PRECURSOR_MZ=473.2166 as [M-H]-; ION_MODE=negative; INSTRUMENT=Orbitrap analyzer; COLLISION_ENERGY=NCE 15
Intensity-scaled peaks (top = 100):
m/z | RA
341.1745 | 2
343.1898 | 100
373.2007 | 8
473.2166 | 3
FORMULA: C26H34O8
PRECURSOR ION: C26H33O8-
CLASS: Steroids and steroid derivatives / Pregnane steroids
SMILES: CC1CC2C(C(O)CC3(C)C2CCC3(O)C(=O)COC(=O)CCC(=O)O)C2(C)C=CC(=O)C=C12
NAME: Methylprednisolone hemisuccinate
